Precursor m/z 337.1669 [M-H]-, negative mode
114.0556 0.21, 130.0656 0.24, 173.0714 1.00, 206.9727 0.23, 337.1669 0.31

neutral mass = 338.1743
candidate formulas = C11H23F5N4O2 (+0.2 ppm), C19H22N4O2 (-0.3 ppm), C10H24FN8O2P (-0.6 ppm), C16H26ClF3N2 (+1.5 ppm), C16H28F2O3S (+4.3 ppm); 19 CHNOPSFCl formulas within 5 ppm
formula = C19H22N4O2
rdbe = 11
smiles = Cc1ccc2[nH]c(C(=O)NC3CCCc4c3cnn4CCO)cc2c1
instrument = Orbitrap ID-X
collision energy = NCE 30%
